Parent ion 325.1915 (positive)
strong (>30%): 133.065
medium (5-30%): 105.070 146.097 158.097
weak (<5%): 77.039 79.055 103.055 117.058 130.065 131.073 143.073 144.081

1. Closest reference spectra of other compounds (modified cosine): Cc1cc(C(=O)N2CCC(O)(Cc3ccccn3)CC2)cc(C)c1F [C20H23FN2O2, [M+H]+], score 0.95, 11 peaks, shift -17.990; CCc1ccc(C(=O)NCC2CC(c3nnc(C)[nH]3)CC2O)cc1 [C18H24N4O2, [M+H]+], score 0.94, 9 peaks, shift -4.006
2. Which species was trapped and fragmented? [M+H]+
3. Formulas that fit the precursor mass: C20H24N2O2 (+1.4 ppm), C15H27F3N2S (-1.5 ppm), C10H25FN8OS (-4.3 ppm), C15H30FO4P (-7.3 ppm), C14H29ClN2O4 (+8.1 ppm); 27 CHNOPSFCl formulas within 10 ppm
4. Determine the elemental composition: C20H24N2O2
5. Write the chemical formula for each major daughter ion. 158.097 C11H12N+; 146.097 C10H12N+; 133.065 C9H9O+; 130.065 C9H8N+; 105.070 C8H9+
6. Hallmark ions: 77.039 = phenyl
7. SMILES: c1ccc(CC2(O)CCN(C(=O)c3ccc(C)c(C)c3)CC2)nc1
8. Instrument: Bruker timsTOF Pro 2
9. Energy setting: 40 eV
10. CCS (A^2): 179.4
